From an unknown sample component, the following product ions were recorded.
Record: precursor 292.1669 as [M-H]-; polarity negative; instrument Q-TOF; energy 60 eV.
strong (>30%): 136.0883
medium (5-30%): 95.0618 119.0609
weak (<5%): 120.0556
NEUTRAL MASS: 293.1739
PRECURSOR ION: C15H22N3O3-
FRAGMENTS: 136.0883 C7H10N3-; 120.0556 C6H6N3-; 119.0609 C7H7N2-
FORMULA: C15H23N3O3
RDBE: 6
GROUPS: carboxylic acid; aniline nitrogen; pyrimidine
SMILES: Cc1nc(C)c(C)c(NCC(C(=O)O)C2CCOCC2)n1
